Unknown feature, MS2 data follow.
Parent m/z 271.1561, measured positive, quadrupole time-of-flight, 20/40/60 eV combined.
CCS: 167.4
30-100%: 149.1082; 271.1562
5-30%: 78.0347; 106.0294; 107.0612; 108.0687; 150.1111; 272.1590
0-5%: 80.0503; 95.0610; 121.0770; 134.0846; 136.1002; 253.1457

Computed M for [M+H]+: 271.1561 - 1.0073 = 270.1488
Within 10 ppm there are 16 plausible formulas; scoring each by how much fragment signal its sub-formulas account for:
C12H19FN4O2 -1.4 ppm, 93%
C15H18N4O +2.8 ppm, 90%
C13H23N2O2P -3.3 ppm, 89%
Parsimony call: C15H18N4O (+2.8 ppm, RDBE 9) beats C12H19FN4O2, which covers the fragments equally but needs more heteroatom kinds.
My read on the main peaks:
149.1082 C9H13N2+, loss of C6H6N2O
108.0687 C6H8N2+, loss of C9H11N2O
107.0612 C6H7N2+, loss of C9H12N2O
106.0294 C6H4NO+, loss of C9H15N3
78.0347 C5H4N+, loss of C10H15N3O
Answer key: N-(2-{5H,6H,7H,8H-imidazo[1,2-a]pyridin-2-yl}ethyl)pyridine-3-carboxamide (C15H18N4O); SMILES O=C(NCCc1cn2c(n1)CCCC2)c1cccnc1
